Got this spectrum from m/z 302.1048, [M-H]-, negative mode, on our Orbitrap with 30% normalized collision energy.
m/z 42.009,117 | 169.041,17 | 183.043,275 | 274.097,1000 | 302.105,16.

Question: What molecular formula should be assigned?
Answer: C17H13N5O
Question: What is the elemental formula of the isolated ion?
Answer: C17H12N5O-
Question: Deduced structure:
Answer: Cc1ccc(-n2nnnc2-c2c[nH]c3ccccc3c2=O)cc1
